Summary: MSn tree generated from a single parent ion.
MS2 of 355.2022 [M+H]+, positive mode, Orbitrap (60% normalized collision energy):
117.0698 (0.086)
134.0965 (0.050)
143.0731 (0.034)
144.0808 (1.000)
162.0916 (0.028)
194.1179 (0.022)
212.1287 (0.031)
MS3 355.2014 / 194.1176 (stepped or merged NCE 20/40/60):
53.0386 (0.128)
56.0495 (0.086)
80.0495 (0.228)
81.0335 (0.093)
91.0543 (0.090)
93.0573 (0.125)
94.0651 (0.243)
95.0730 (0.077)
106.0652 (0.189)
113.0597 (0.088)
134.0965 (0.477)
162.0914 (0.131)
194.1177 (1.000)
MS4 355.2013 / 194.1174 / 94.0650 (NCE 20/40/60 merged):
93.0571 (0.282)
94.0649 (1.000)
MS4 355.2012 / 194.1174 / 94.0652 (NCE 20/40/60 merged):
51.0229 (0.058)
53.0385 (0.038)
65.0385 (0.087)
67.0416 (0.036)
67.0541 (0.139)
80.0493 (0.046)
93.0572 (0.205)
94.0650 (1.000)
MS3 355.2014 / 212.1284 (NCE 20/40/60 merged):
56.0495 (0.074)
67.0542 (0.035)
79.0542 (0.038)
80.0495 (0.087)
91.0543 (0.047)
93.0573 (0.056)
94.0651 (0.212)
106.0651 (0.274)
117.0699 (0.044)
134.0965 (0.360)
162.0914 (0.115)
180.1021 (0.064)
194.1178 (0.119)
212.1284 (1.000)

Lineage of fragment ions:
C21H27N2O3+, minus C10H11NO gives C11H16NO2+, minus C5H8O2 gives C6H8N+
C21H27N2O3+, minus C10H11NO gives C11H16NO2+, minus C5H8O2 gives C6H8N+
C21H27N2O3+, minus C10H9N gives C11H18NO3+
formula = C21H26N2O3
class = Yohimbine alkaloids
np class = Alkaloids > Tryptophan alkaloids > Yohimbine-like alkaloids
smiles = COC(=O)C1C(O)CCC2CN3CCc4c([nH]c5ccccc45)C3CC21
